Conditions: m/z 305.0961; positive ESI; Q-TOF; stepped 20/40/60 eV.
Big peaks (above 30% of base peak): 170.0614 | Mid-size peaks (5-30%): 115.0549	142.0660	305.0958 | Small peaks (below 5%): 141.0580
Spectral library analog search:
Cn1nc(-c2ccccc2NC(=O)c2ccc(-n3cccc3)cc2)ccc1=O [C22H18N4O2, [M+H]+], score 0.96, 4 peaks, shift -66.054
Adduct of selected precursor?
[M+H]+
Monoisotopic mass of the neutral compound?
304.0882
Best-fit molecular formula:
C15H16N2O3S
Peak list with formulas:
170.0614 C11H8NO+; 142.0660 C10H8N+
Resolved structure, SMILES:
CS(=O)(=O)C1CN(C(=O)c2c[nH]cc2-c2ccccc2)C1
